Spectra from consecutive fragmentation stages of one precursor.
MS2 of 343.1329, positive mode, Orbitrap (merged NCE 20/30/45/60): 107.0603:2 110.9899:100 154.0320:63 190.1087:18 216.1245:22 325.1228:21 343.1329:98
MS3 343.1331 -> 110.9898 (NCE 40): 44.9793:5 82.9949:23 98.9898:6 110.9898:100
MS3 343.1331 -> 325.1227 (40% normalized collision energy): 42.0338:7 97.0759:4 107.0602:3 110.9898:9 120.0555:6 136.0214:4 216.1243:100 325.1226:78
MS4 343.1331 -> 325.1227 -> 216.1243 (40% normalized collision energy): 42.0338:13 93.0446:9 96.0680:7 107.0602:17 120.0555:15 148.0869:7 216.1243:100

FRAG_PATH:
C16H19N6OS+ -(C11H16N6)-> C5H3OS+
C16H19N6OS+ -(H2O)-> C16H17N6S+ -(C5H3NS)-> C11H14N5+
{"adduct": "[M+H]+", "formula": "C16H18N6OS", "smiles": "c1(C)cc(C)n(-c2ccc(NCCNC(=O)c3cccs3)nn2)n1", "name": "N-(2-((6-(3,5-dimethyl-1H-pyrazol-1-yl)pyridazin-3-yl)amino)ethyl)thiophene-2-carboxamide"}
